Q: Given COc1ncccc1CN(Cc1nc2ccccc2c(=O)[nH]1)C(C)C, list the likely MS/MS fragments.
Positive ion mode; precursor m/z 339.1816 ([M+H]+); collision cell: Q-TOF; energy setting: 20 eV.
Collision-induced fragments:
[
92.050[11] [C6H6N+]
94.066[2] [C6H8N+]
122.061[96] [C7H8NO+]
193.134[66] [C11H17N2O+]
216.114[10] [C12H14N3O+]
268.109[4]
339.182[100] [C19H23N4O2+]
]
